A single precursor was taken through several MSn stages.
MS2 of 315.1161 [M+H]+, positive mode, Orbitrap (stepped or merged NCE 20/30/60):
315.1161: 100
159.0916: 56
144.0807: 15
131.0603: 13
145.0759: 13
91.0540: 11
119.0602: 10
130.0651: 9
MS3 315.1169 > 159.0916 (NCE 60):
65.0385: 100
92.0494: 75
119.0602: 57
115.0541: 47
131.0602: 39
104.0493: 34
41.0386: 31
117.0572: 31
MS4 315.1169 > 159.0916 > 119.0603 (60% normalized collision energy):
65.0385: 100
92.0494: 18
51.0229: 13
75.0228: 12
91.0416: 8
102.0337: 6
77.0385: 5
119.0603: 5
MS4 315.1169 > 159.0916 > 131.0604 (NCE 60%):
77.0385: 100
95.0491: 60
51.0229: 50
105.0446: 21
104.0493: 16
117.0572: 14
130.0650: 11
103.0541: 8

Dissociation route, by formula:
C17H19N2O2S+ -(C7H8O2S)-> C10H11N2+ -(C3H4)-> C7H7N2+
C17H19N2O2S+ -(C7H8O2S)-> C10H11N2+ -(C2H4)-> C8H7N2+
1. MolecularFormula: C17H18N2O2S
2. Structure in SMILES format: Cc1ccc(S(=O)(=O)NN=C(c2ccccc2)C2CC2)cc1
